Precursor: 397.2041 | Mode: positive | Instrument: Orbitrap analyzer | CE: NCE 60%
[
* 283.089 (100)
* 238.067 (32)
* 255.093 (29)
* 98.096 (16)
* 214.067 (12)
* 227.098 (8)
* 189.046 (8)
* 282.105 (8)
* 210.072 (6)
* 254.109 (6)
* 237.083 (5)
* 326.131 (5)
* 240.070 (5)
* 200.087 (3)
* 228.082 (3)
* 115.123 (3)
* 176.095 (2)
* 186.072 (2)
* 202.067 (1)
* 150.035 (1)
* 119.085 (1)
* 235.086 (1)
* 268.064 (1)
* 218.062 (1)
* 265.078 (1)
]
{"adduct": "[M+H]+", "formula": "C22H25FN4O2", "fragments": "283.089 C16H12FN2O2+; 255.093 C15H12FN2O+; 238.067 C15H9FNO+"}
